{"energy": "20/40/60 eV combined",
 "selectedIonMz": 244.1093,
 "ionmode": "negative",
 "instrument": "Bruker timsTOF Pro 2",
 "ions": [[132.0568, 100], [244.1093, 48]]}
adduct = [M-H]-
candidate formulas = C5H17ClFN7O (-0.6 ppm), C13H15N3O2 (+0.6 ppm), C7H17F2N3O4 (-8.7 ppm); 10 CHNOPSFCl formulas within 10 ppm
formula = C13H15N3O2
fragments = 132.0568 C7H6N3-
groups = amide; benzene ring; imidazole
smiles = O=C(Nc1nc2ccccc2[nH]1)C1CCOCC1
